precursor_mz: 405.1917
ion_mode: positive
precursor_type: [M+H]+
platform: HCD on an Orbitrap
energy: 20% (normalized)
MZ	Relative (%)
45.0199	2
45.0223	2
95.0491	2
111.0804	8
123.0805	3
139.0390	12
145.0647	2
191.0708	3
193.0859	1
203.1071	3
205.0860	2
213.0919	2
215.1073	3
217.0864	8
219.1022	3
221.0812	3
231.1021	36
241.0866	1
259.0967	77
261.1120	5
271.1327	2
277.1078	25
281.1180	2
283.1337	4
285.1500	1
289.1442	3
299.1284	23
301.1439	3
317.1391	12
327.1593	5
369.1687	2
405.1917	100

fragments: 317.1391 C18H21O5+, 299.1284 C18H19O4+, 277.1078 C15H17O5+, 259.0967 C15H15O4+, 231.1021 C14H15O3+, 217.0864 C13H13O3+, 139.0390 C7H7O3+, 111.0804 C7H11O+
formula: C22H28O7
class: Organoheterocyclic compounds / Furofurans
groups: alcohol; methoxy
smiles: COc1cc(=O)oc(C=CC=CC=CC2OC3OC(C)C(C)(O)C3(C)C2O)c1C
name: Asteltoxin C
reported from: Pochonia bulbillosa
